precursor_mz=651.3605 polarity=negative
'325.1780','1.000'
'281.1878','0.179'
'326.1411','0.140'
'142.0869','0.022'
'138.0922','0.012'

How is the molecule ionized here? [2M-H]-. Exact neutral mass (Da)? 326.1842. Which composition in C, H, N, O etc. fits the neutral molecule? C16H26N2O5. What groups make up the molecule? carboxylic acid, amide, lactam. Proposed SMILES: CC(C)C(C(=O)O)N1CCC(NC(=O)C2(C)CCOCC2)C1=O. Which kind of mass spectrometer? Bruker timsTOF Pro 2. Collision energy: 20/40/60 eV combined. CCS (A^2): 245.0.
